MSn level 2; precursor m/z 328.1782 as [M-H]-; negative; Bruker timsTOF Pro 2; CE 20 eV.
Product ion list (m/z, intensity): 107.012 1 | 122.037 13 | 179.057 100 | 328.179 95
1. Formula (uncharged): C17H23N5O2
2. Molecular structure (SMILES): CCN(C)C(C(=O)Nc1cnn(CC(=O)NC)c1)c1ccccc1
